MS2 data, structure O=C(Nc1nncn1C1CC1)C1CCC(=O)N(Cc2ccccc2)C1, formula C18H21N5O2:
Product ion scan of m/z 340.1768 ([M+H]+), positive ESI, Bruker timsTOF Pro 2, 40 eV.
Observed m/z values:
m/z 91.0552 (I 100) C7H7+;
m/z 179.0933 (I 31) C8H11N4O+;
m/z 125.0831 (I 26) C5H9N4+;
m/z 221.1042 (I 17) C10H13N4O2+;
m/z 193.1090 (I 17) C9H13N4O+;
m/z 151.0620 (I 9) C6H7N4O+;
m/z 233.1039 (I 4) C11H13N4O2+;
m/z 205.1089 (I 4) C10H13N4O+
